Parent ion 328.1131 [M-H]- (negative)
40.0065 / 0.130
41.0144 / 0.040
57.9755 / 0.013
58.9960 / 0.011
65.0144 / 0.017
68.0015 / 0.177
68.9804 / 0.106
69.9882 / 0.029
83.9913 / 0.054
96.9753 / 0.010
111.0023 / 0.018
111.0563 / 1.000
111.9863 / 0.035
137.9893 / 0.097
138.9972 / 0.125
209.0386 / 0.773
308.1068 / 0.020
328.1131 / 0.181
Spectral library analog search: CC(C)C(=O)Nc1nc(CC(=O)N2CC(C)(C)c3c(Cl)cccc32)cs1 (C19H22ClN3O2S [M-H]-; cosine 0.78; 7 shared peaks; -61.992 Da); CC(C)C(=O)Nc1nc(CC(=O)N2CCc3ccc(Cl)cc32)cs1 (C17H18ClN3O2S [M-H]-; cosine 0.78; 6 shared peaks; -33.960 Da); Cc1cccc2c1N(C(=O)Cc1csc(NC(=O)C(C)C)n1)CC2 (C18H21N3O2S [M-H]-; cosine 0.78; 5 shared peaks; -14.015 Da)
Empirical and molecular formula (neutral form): C14H20FN3O3S
Structural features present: amide, alcohol, pyrrolidine, thiazole
Predicted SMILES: CC(C)C(=O)Nc1nc(CC(=O)N2CC(F)CC2CO)cs1
Instrument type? Orbitrap ID-X, MSn scans merged into one pseudo-MS2
Which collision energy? NCE 20/30/40/60 merged
